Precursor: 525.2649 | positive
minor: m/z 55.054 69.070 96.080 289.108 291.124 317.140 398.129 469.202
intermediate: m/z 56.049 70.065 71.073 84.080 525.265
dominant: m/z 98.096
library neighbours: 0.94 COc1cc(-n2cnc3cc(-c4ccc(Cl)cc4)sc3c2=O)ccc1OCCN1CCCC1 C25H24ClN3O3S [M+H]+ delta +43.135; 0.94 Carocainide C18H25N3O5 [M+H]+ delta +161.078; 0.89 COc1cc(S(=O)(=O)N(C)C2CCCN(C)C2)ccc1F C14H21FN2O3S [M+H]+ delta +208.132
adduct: [M+H]+
formula: C27H36N6O3S
fragments: 98.096 C6H12N+; 84.080 C5H10N+; 56.049 C3H6N+
class: Benzene and substituted derivatives / Benzenesulfonamides
smiles: Cc1cnc(Nc2ccc(OCCN3CCCC3)cc2)nc1Nc1cccc(S(=O)(=O)NC(C)(C)C)c1
name: Fedratinib
instrument: Orbitrap ID-X
collision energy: merged NCE 20/45/60
